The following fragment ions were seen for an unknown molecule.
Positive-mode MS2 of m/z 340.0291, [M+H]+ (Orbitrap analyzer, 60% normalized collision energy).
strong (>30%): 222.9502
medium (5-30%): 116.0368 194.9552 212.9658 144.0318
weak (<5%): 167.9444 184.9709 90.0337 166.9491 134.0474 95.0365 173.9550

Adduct [M+H]+ -> M = 340.0291 - 1.0073 = 339.0218 Da
Elemental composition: C13H14BrN3O3, -0.1 ppm, RDBE 8.
Going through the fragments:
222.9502 C8H4BrN2O+, loss of C5H11NO2
194.9552 C7H4BrN2+, loss of C6H11NO3
144.0318 C8H4N2O+, loss of C5H11BrNO2
116.0368 C7H4N2+, loss of C6H11BrNO3
Fragments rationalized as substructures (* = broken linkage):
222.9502 *C(=O)c1cnn2cccc(Br)c12
194.9552 *c1cnn2cccc(Br)c12
144.0318 *C(=O)c1cnn2cccc(*)c12
116.0368 *c1cccn2ncc(*)c12
The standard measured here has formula C13H14BrN3O3 and structure O=C(NCC1COCCO1)c1cnn2cccc(Br)c12.
